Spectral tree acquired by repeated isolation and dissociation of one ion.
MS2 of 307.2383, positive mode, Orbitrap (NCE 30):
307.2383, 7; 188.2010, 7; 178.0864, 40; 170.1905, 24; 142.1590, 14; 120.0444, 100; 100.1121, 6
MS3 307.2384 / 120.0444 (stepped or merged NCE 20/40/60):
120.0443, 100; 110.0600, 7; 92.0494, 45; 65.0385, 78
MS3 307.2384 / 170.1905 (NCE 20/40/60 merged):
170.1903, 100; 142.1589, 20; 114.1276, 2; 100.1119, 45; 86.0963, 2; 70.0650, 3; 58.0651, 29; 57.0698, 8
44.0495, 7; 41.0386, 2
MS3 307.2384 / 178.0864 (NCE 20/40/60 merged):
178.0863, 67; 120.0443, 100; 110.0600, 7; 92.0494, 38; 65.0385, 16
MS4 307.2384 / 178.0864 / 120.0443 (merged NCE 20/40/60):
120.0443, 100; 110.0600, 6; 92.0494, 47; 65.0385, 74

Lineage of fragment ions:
C18H31N2O2+, minus C11H25NO gives C7H6NO+
C18H31N2O2+, minus C7H7NO2 gives C11H24N+
C18H31N2O2+, minus C8H19N gives C10H12NO2+, minus C3H6O gives C7H6NO+
{"adduct": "[M+H]+", "formula": "C18H30N2O2", "smiles": "CCCCN(CCCC)CCCOC(=O)c1ccc(N)cc1", "name": "butacaine"}
